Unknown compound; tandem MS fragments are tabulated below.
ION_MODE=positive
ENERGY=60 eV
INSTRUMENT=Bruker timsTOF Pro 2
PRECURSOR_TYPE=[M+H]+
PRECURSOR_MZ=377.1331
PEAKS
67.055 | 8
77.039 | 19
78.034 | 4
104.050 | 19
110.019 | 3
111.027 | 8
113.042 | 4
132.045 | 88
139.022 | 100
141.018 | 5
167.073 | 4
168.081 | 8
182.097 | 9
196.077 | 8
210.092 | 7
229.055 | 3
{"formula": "C22H20N2O2S", "smiles": "c1cc(CC#N)ccc1OCc1ccccc1NC(=O)c1cc(C)c(C)s1"}
